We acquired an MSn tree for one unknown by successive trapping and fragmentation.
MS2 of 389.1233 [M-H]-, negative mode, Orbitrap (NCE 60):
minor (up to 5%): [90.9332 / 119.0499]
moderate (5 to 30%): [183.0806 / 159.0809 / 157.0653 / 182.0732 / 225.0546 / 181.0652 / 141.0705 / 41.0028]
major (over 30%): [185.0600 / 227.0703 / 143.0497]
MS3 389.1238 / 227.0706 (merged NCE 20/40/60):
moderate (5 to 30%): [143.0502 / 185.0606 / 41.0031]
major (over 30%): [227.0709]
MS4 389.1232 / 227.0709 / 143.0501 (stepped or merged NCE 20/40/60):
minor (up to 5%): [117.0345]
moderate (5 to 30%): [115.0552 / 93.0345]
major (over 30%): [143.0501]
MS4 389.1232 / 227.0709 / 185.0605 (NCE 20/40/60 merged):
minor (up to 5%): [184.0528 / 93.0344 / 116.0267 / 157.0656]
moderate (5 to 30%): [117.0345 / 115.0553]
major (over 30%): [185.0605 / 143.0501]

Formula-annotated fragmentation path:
C20H21O8-, minus C6H10O5 gives C14H11O3-, minus C4H4O2 gives C10H7O-
C20H21O8-, minus C6H10O5 gives C14H11O3-, minus C2H2O gives C12H9O2-
- Suggest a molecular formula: C20H22O8
- Compound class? Stilbenes / Stilbene glycosides
- Origin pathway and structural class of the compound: Shikimates and Phenylpropanoids > Stilbenoids
- Elucidated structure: OCC1OC(Oc2cc(O)cc(C=Cc3ccc(O)cc3)c2)C(O)C(O)C1O
- Identified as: Resveratrol 3-Glucoside
- What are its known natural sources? Vitis vinifera, Picea sitchensis, Picea obovata, among others
